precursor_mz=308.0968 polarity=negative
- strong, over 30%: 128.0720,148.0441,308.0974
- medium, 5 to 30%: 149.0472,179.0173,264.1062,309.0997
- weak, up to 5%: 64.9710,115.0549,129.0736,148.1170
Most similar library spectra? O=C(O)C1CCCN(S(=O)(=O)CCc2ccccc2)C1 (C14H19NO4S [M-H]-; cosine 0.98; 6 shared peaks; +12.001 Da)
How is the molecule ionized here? [M-H]-
Give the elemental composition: C15H19NO4S
Parent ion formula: C15H18NO4S-
Note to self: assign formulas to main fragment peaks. 264.1062 C14H18NO2S-, 179.0173 C9H7O2S-, 148.0441 C5H10NO2S-, 128.0720 C6H10NO2-
Write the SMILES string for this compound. O=C(O)C1CCCN(S(=O)(=O)C2Cc3ccccc3C2)C1
MS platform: Bruker timsTOF Pro 2
CE: 20 eV
Collision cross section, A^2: 171.3
